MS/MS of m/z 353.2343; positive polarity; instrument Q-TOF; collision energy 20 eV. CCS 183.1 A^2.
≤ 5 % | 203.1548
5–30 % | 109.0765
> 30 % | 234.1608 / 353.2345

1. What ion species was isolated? [M+H]+
2. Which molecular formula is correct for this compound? C21H28N4O
3. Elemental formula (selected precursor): C21H29N4O+
4. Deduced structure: Cc1c(CCC(=O)N2CCCC2CN2CCc3ccccc32)cnn1C
5. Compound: 1-{2-[(2,3-dihydro-1H-indol-1-yl)methyl]pyrrolidin-1-yl}-3-(1,5-dimethyl-1H-pyrazol-4-yl)propan-1-one
